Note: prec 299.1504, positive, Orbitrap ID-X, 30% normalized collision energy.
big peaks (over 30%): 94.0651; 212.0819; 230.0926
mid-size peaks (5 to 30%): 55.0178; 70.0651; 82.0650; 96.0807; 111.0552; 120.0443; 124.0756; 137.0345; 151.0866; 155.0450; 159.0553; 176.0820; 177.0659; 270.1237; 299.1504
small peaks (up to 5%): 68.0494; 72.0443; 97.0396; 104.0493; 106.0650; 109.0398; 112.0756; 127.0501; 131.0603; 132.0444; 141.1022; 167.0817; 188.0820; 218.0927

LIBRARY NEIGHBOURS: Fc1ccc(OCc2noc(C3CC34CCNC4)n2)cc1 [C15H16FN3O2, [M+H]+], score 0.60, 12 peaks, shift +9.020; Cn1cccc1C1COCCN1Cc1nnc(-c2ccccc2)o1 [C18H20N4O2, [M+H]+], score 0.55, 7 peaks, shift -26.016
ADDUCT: [M+H]+
FORMULA: C16H18N4O2
FRAGMENTS: 230.0926 C12H12N3O2+; 212.0819 C12H10N3O+; 111.0552 C5H7N2O+; 94.0651 C6H8N+; 70.0651 C4H8N+
DIAGNOSTIC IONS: 70.0651 = pyrrolinium (proline/pyrrolidine immonium)
GROUPS: amide; secondary amine; benzene ring; pyrrolidine
NAME: 2-(5-{5-azaspiro[2.4]heptan-1-yl}-1,2,4-oxadiazol-3-yl)-N-phenylacetamide
SMILES: O=C(Cc1noc(C2CC23CCNC3)n1)Nc1ccccc1
